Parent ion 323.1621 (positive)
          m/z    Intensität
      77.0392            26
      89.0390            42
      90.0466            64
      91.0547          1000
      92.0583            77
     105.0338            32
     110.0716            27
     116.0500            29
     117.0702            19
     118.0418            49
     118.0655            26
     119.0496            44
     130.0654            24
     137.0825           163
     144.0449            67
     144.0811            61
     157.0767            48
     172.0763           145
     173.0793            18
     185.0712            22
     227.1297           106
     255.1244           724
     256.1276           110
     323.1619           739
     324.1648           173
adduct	[M+H]+
formula	C17H18N6O
diagnostic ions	91.0547 = benzyl/tropylium
rdbe	12
smiles	Cc1nc2n(n1)CCN(C(=O)c1ccc(Cn3cccn3)cc1)C2
instrument	Bruker timsTOF Pro 2
collision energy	stepped 20/40/60 eV
ccs	167.7
